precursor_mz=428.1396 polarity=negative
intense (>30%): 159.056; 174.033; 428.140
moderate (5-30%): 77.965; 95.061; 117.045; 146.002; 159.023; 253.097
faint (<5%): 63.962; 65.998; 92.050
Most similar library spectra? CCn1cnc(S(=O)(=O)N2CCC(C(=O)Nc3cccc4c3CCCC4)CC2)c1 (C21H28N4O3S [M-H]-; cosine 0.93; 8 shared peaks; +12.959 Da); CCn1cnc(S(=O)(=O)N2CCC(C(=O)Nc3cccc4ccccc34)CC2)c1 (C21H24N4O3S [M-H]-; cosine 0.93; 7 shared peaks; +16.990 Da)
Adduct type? [M-H]-
Composition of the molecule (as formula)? C20H23N5O4S
Predicted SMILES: CCn1cnc(S(=O)(=O)N2CCC(C(=O)Nc3cccc(-c4ccno4)c3)CC2)c1
Name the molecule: 1-[(1-ETHYL-1H-IMIDAZOL-4-YL)SULFONYL]-N-[3-(1,2-OXAZOL-5-YL)PHENYL]PIPERIDINE-4-CARBOXAMIDE
Instrument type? Orbitrap ID-X
Which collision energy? merged NCE 20/45/60
